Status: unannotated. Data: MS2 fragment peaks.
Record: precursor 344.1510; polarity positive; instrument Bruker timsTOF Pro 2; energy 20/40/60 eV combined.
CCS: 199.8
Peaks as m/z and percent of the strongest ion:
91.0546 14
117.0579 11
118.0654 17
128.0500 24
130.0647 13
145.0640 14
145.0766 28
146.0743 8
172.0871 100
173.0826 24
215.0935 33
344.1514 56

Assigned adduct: [M+H]+. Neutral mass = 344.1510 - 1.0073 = 343.1437 Da.
Accurate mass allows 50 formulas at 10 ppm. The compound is C20H17N5O (+1.2 ppm, 15 rings plus double bonds).
Fragments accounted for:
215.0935 C11H11N4O+, loss of C9H7N
173.0826 C9H9N4+, loss of C11H9NO
172.0871 C10H10N3+, loss of C10H8N2O
145.0766 C9H9N2+, loss of C11H9N3O
130.0647 C9H8N+, loss of C11H10N4O
128.0500 C9H6N+, loss of C11H12N4O
118.0654 C8H8N+, loss of C12H10N4O
117.0579 C8H7N+, loss of C12H11N4O
91.0546 C7H7+, loss of C13H11N5O; benzyl/tropylium
Product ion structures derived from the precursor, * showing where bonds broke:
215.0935 *C(=O)NC(C)c1ccc(-n2cncn2)cc1
173.0826 *NC(*)c1ccc(-n2cncn2)cc1
172.0871 *C(C)c1ccc(-n2cncn2)cc1
130.0647 *c1ccc2ccccc2n1
Hence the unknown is c1cc(-n2cncn2)ccc1C(C)NC(=O)c1ccc2ccccc2n1, corresponding to C20H17N5O.
